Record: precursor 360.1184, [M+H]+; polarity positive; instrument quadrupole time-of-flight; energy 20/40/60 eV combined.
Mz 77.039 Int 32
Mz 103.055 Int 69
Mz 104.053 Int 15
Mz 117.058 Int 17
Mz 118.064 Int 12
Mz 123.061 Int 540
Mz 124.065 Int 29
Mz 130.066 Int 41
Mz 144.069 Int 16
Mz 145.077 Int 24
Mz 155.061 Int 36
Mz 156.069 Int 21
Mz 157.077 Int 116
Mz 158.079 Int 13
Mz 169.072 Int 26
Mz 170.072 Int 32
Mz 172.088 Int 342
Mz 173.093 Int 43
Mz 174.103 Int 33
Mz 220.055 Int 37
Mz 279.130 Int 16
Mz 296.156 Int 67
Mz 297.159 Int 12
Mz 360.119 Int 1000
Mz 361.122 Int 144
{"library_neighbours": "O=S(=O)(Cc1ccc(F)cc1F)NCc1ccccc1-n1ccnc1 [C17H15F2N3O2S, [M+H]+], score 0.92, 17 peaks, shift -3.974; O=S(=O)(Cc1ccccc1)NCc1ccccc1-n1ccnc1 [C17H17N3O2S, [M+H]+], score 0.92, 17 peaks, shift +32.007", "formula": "C18H18FN3O2S", "fragments": "123.061 C8H8F+", "smiles": "Cc1ccc(CS(=O)(=O)NCc2ccccc2-n2ccnc2)c(F)c1"}
